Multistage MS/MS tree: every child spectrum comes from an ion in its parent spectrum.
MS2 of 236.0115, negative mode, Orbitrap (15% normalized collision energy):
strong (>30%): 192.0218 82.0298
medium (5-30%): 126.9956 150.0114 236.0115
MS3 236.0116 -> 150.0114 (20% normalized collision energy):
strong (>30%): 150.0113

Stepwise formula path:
C11H7ClNO3- -(C3H2O3)-> C8H5ClN-
What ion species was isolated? [M-H]-. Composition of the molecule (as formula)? C11H8ClNO3. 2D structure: Cc1onc(-c2ccccc2Cl)c1C(=O)O.
